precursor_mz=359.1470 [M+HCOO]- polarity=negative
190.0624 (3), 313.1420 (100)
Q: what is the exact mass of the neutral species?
314.1491
Possible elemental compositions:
C15H26N2OS2 (+0.5 ppm), C15H18N6O2 (-1.0 ppm), C17H21F3O2 (-1.8 ppm), C13H28FO3PS (+2.3 ppm); 18 CHNOPSFCl formulas within 5 ppm
Anyone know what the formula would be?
C15H18N6O2
Assigned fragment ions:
313.1420 C15H17N6O2-
In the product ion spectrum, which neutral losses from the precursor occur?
CH2O2 (formic acid from the adduct) to 313.1420
SMILES:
CC(C)c1n[nH]c(CNC(=O)c2ccc3[nH]c(=O)n(C)c3c2)n1
Instrument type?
Orbitrap ID-X
Which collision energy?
20% (normalized)
